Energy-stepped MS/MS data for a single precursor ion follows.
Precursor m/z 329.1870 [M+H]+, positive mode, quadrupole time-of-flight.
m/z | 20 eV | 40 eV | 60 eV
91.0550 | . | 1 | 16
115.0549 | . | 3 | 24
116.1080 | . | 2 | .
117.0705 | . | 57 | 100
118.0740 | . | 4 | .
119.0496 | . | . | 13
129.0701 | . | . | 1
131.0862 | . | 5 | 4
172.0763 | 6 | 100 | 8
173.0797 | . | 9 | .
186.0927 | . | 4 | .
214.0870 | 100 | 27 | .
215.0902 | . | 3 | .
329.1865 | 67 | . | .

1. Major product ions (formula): 214.0870 C13H12NO2+, 172.0763 C11H10NO+, 91.0550 C7H7+
2. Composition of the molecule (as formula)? C19H24N2O3
3. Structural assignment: Cc1ccc(-c2cnc(CCC(=O)N3CC(C)OCC3C)o2)cc1
4. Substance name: 1-(2,5-dimethylmorpholin-4-yl)-3-[5-(4-methylphenyl)-1,3-oxazol-2-yl]propan-1-one
